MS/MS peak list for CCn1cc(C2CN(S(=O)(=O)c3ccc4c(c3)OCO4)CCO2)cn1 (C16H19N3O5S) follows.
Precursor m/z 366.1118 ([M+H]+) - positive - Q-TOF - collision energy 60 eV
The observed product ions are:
150.1031 | 40
137.0240 | 31
125.0712 | 44
123.0923 | 25
121.0287 | 100
109.0759 | 21
107.0612 | 23
95.0604 | 21
